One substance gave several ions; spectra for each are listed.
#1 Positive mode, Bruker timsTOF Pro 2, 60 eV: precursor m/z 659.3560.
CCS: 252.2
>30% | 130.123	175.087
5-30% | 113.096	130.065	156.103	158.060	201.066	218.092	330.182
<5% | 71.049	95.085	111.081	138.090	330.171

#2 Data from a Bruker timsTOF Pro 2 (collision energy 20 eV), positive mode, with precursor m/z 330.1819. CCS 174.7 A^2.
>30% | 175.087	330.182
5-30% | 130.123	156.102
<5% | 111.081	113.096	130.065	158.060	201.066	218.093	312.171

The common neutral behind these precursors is 329.1744 from 659.3560 as [2M+H]+; 329.1746 from 330.1819 as [M+H]+.
Neutral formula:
C18H23N3O3
Top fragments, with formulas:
from the [M+H]+ precursor, 218.093 C11H12N3O2+, 201.066 C11H9N2O2+, 175.087 C10H11N2O+, 156.102 C8H14NO2+, 130.123 C7H16NO+
Propose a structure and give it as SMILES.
O=C(NCCC1CCCCO1)NCc1cc(=O)[nH]c2ccccc12
Compound:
3-[2-(oxan-2-yl)ethyl]-1-[(2-oxo-1,2-dihydroquinolin-4-yl)methyl]urea
